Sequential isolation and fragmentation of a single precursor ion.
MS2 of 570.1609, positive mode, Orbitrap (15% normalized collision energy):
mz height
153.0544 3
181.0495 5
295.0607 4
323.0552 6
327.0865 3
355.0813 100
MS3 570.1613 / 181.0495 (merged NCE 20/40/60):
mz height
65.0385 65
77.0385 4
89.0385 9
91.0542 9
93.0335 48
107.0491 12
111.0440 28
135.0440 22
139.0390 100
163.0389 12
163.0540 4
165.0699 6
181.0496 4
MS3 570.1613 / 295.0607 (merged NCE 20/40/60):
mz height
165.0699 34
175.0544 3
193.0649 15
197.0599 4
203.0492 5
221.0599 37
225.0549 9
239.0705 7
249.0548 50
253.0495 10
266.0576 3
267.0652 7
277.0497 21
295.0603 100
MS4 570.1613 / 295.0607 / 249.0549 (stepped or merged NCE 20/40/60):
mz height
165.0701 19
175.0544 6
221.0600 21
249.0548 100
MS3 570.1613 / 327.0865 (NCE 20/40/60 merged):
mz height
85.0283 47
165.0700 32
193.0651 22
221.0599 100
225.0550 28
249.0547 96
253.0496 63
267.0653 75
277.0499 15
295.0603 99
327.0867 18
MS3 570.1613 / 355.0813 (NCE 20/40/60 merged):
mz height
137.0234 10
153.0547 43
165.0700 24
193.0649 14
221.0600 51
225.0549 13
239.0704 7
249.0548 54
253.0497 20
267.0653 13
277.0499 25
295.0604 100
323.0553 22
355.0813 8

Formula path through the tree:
C28H28NO12+, minus C19H19NO8 gives C9H9O4+
C28H28NO12+, minus C11H17NO7 gives C17H11O5+, minus CH2O2 gives C16H9O3+
C28H28NO12+, minus C10H13NO6 gives C18H15O6+
C28H28NO12+, minus C9H13NO5 gives C19H15O7+
ADDUCT	[M+NH4]+
FORMULA	C28H24O12
SMILES	COC(=O)C1c2c(C=CC(=O)OC(Cc3ccc(O)c(O)c3)C(=O)O)ccc(O)c2OC1c1ccc(O)c(O)c1
NAME	Monomethyl lithospermate
REPORTED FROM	Salvia miltiorrhiza, Lithospermum erythrorhizon
